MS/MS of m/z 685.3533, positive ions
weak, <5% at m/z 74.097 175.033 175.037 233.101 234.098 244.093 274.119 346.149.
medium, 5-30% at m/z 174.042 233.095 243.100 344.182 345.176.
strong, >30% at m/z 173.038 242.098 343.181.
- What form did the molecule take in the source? [2M+H]+
- Predicted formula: C15H26N4O3S
- What's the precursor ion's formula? C30H53N8O6S2+
- Connectivity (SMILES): CCN(CC)C(=O)C1CCCN1S(=O)(=O)c1c(C)nn(C)c1C
- Which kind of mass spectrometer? Bruker timsTOF Pro 2
- Energy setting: stepped 20/40/60 eV
- Collision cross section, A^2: 253.3
